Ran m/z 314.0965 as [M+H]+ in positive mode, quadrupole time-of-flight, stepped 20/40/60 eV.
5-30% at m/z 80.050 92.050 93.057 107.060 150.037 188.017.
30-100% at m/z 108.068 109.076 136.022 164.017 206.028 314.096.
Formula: C16H15N3O2S
Name: 2-(3-oxo-3,4-dihydro-2H-1,4-benzothiazin-2-yl)-N-[(pyridin-4-yl)methyl]acetamide
Smiles: O=C(CC1Sc2ccccc2NC1=O)NCc1ccncc1
